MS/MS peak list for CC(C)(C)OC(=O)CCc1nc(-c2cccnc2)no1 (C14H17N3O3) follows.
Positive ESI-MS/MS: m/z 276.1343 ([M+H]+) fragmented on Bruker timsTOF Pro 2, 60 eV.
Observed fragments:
strong (>30%): 105.0453 121.0401
medium (5-30%): 78.0345 [C5H4N+] 79.0422 [C5H5N+] 120.0562 [C6H6N3+]
weak (<5%): 93.0454 161.0585
CCS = 176.3
